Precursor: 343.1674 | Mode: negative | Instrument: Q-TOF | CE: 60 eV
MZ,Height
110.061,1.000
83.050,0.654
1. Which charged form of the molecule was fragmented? [M-H]-
2. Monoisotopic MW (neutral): 344.1736
3. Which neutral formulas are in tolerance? C13H30Cl2N4O2 (+0.3 ppm), C20H20N6 (-0.8 ppm), C19H24N2O4 (+3.1 ppm), C20H25FN2S (+7.1 ppm), C16H26ClFN4O (-9.4 ppm); 52 CHNOPSFCl formulas within 10 ppm
4. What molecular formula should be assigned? C19H24N2O4
5. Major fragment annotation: 110.061 C6H8NO-; 83.050 C5H7O-
6. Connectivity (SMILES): CC(C)(C(=O)N1CCN(C(=O)C2(C(=O)O)CC2)CC1)c1ccccc1
